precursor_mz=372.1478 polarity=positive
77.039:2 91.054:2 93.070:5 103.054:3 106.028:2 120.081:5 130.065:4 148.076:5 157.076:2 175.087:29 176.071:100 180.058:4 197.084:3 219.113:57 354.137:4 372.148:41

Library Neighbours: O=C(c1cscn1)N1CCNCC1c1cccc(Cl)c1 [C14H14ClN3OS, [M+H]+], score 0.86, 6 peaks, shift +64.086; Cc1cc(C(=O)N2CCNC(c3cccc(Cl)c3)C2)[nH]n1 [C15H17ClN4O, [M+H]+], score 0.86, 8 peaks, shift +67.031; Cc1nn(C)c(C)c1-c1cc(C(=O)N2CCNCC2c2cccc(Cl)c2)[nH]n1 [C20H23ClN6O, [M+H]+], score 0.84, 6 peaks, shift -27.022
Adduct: [M+H]+
Formula: C20H22ClN3O2
Precursor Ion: C20H23ClN3O2+
Fragments: 354.137 C20H21ClN3O+; 219.113 C12H15N2O2+; 180.058 C10H11ClN+; 176.071 C10H10NO2+; 175.087 C10H11N2O+; 148.076 C9H10NO+; 130.065 C9H8N+; 120.081 C8H10N+
Diagnostic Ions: 91.054 = benzyl/tropylium
Rdbe: 11
Groups: amide, secondary amine, benzene ring, pyridine, piperazine, aryl chloride
Smiles: c1(Cl)cccc(C2CNCCN2C(=O)c2cc3c([nH]c2=O)CCCC3)c1
Instrument: Bruker timsTOF Pro 2
Collision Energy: 20/40/60 eV combined
Ccs: 192.3
